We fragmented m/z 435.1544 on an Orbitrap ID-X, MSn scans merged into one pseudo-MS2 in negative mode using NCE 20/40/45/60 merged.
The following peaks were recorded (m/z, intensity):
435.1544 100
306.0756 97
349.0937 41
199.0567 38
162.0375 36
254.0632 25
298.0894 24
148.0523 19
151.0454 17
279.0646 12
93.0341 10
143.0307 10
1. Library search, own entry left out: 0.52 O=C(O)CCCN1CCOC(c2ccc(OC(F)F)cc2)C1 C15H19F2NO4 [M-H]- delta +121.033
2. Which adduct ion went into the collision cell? [M-H]-
3. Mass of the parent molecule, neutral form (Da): 436.1632
4. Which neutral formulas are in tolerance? C17H26F6N2O2S (-0.6 ppm), C17H33Cl2F2N2O2P (-1.8 ppm), C18H25FN8S2 (-2.5 ppm), C17H24ClF3N6O2 (+3.5 ppm), C22H26F2N2O3S (-3.5 ppm); 102 CHNOPSFCl formulas within 5 ppm
5. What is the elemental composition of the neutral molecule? C22H26F2N2O3S
6. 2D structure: CC(=O)Nc1sc2c(c1C(c1ccc(OC(F)F)cc1)N1CCOCC1)CCCC2
7. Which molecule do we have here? N-{3-[[4-(difluoromethoxy)phenyl](4-morpholinyl)methyl]-4,5,6,7-tetrahydro-1-benzothien-2-yl}acetamide
